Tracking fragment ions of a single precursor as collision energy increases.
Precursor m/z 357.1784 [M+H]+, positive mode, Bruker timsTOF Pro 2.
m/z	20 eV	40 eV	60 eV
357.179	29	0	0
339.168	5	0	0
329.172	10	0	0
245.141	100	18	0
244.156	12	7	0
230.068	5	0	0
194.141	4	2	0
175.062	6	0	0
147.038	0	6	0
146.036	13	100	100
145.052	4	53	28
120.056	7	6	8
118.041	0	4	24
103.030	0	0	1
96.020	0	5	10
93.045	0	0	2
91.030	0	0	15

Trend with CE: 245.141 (C13H17N4O+) dominant early, 146.036 (C7H4N3O+) dominant late.
1. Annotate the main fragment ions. 245.141 C13H17N4O+, 244.156 C13H18N5+, 146.036 C7H4N3O+, 145.052 C7H5N4+, 118.041 C6H4N3+
2. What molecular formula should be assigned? C16H20N8O2
3. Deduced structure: CC(C)(C)C(CNC(=O)c1c[nH]nn1)NC(=O)c1cnc2cccnn12
